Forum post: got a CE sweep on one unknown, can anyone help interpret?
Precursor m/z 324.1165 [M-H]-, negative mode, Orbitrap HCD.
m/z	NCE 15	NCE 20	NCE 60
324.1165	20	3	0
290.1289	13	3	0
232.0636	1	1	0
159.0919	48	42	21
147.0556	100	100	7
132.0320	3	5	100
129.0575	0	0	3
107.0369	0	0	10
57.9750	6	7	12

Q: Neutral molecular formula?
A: C18H19N3OS
Q: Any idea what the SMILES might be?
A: COc1ccc(NC(=S)NCCc2c[nH]c3ccccc23)cc1
